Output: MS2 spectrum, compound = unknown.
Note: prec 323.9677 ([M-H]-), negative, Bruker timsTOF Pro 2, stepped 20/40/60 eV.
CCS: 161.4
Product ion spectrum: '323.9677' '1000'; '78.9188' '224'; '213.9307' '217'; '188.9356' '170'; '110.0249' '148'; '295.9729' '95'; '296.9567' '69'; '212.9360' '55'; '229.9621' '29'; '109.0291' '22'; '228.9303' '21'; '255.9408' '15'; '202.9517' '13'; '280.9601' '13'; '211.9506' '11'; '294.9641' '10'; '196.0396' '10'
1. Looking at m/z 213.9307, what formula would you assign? C7H2BrFNO-
2. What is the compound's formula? C13H9BrFNO3
3. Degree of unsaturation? 9
4. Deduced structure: O=C(NC1COc2cc(F)c(Br)cc21)c1ccoc1
